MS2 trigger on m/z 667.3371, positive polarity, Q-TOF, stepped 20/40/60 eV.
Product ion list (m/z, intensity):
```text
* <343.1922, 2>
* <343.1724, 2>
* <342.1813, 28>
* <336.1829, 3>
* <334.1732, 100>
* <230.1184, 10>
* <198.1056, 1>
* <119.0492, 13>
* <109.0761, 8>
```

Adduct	[2M+H]+
Formula	C18H21F2N3O
Smiles	CCC1c2cc(F)c(F)cc2CCN1C(=O)Cc1c(C)n[nH]c1C
